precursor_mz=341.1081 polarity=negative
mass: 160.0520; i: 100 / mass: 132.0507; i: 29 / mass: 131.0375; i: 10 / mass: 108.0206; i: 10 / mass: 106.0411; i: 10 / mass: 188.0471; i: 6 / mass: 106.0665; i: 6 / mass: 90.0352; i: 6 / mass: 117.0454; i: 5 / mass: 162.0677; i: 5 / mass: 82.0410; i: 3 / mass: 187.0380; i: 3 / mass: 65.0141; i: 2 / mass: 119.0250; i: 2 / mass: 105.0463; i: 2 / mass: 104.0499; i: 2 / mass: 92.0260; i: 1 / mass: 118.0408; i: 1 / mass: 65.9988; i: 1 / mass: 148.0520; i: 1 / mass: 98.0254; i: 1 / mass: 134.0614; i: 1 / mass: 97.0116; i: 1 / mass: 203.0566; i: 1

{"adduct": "[M-H]-", "candidate_formulas": "C17H18N4O2S (+1.0 ppm), C13H21ClF2N2O4 (-1.2 ppm), C10H18F3N6O2P (-7.9 ppm); 78 CHNOPSFCl formulas within 10 ppm", "formula": "C17H18N4O2S", "fragments": "188.0471 C9H6N3O2-, 187.0380 C9H5N3O2-, 162.0677 C8H8N3O-, 160.0520 C8H6N3O-, 106.0411 C5H4N3-", "groups": "amide, thiophene, pyrazole, pyrimidine", "smiles": "Cc1[nH]c2ccnn2c(=O)c1CC(=O)NC1CCCc2sccc21", "instrument": "Bruker timsTOF Pro 2", "collision_energy": "60 eV", "ccs": "179.3"}
